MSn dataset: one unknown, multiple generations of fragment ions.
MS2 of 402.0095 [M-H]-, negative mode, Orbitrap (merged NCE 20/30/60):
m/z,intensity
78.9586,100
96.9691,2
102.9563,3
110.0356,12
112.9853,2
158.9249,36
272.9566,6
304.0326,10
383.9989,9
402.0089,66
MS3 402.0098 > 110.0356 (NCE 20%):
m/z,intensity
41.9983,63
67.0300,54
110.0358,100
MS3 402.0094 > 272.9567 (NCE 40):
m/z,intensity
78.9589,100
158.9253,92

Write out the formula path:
C9H14N3O11P2- -(C5H10O10P2)-> C4H4N3O-
C9H14N3O11P2- -(C4H7N3O2)-> C5H7O9P2-
Neutral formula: C9H15N3O11P2. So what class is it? Nucleosides, nucleotides, and analogues > Pyrimidine nucleotides > Pyrimidine ribonucleotides. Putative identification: Cytidine 5'-diphosphate. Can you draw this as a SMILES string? Nc1ccn(C2OC(COP(=O)(O)OP(=O)(O)O)C(O)C2O)c(=O)n1. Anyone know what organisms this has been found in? Homo sapiens.
